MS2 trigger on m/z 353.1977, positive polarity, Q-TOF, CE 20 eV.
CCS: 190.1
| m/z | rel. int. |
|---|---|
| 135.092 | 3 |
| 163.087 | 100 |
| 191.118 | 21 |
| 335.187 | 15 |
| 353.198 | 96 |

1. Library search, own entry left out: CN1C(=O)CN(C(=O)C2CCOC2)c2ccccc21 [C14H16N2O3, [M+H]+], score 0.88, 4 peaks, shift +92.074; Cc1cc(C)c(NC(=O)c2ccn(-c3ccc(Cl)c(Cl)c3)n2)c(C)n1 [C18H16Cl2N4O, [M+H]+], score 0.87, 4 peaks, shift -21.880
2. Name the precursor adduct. [M+H]+
3. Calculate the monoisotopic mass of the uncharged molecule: 352.1899
4. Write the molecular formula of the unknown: C20H24N4O2
5. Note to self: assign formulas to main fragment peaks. 335.187 C20H23N4O+; 191.118 C11H15N2O+; 163.087 C9H11N2O+
6. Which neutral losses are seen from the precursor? H2O (water) to 335.187
7. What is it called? N-(1-benzyl-2-oxopyrrolidin-3-yl)-2-(4,5,6,7-tetrahydro-1H-indazol-3-yl)acetamide
8. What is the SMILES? O=C(Cc1n[nH]c2c1CCCC2)NC1CCN(Cc2ccccc2)C1=O
